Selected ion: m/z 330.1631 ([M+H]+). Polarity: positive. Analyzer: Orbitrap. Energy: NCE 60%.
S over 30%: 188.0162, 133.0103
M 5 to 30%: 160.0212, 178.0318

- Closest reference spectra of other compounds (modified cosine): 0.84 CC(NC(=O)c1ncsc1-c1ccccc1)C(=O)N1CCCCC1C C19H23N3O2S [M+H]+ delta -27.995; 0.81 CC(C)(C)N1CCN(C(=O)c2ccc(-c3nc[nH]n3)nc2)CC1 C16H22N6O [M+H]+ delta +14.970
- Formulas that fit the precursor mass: C10H27N5O3S2 (+0.9 ppm), C18H23N3OS (-1.1 ppm), C20H24ClNO (+3.6 ppm); 18 CHNOPSFCl formulas within 5 ppm
- Provide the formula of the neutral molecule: C18H23N3OS
- Can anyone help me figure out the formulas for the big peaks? 188.0162 C10H6NOS+; 160.0212 C9H6NS+
- Please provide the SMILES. O=C(c1ccc(-c2cccs2)nc1)N1CCN(CC(C)C)CC1
- Substance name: 1-(2-METHYLPROPYL)-4-[6-(THIOPHEN-2-YL)PYRIDINE-3-CARBONYL]PIPERAZINE
